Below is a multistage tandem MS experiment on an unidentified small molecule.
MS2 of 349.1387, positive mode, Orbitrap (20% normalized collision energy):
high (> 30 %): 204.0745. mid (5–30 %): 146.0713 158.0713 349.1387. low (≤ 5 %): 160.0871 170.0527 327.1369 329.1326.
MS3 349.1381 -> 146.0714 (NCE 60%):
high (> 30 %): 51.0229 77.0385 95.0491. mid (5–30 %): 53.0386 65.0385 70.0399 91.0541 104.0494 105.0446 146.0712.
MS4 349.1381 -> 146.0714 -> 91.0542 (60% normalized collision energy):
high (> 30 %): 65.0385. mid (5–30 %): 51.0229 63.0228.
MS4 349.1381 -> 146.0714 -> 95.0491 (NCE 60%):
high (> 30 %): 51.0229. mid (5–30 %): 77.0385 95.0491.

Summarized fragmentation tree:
C16H16F3N6+ -(C8H8F3N3)-> C8H8N3+ -(CHN3)-> C7H7+
Adduct	[M+H]+
Formula	C16H15F3N6
Smiles	C1c2cc(C(F)(F)F)nn2CCN1Cc1nncn1-c1ccccc1
